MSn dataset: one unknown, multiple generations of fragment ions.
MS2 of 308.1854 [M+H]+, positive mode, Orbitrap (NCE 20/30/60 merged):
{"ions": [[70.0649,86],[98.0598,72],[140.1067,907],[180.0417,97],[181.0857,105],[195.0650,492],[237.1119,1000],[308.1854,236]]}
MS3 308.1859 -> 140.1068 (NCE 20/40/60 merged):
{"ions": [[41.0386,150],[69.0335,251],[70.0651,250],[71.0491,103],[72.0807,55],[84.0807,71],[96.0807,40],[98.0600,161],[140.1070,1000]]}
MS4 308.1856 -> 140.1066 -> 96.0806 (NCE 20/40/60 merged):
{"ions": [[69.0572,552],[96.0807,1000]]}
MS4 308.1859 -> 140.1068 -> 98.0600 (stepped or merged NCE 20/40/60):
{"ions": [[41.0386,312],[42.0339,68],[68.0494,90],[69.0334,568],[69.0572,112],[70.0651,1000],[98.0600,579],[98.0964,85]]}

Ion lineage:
C17H26NO4+ -(C9H12O3)-> C8H14NO+ -(C2H4O)-> C6H10N+
C17H26NO4+ -(C9H12O3)-> C8H14NO+ -(C3H6)-> C5H8NO+
Question: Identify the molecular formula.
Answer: C17H25NO4
Question: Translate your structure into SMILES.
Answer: COc1cc(OC)c(C(=O)CCCN2CCCC2)c(OC)c1
Question: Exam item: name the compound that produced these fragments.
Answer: Buflomedil
